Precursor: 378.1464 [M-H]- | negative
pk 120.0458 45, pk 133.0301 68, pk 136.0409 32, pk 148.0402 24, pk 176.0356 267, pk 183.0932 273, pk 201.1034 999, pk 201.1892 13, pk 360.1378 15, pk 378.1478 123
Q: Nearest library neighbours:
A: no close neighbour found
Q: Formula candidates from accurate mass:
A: C21H21N3O4 (+1.2 ppm), C10H24ClF2N7O4 (-2.5 ppm), C12H26N7O3PS (-4.9 ppm), C14H29F3NO3PS (-5.6 ppm), C10H27ClFN7O3S (-8.4 ppm); 94 CHNOPSFCl formulas within 10 ppm
Q: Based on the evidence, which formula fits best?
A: C21H21N3O4
Q: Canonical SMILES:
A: NC(=O)c1ccccc1OCC(=O)N1c2ccccc2NC(=O)C12CCCC2
Q: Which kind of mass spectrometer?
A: Bruker timsTOF Pro 2
Q: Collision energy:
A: 20 eV
Q: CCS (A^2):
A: 190.2
